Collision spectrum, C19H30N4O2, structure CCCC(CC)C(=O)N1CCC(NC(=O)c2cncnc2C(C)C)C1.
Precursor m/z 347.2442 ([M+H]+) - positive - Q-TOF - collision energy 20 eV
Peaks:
85.1017 17
113.0964 3
177.0517 2
194.0786 9
235.1559 100
347.2445 31
CCS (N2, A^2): 189.6
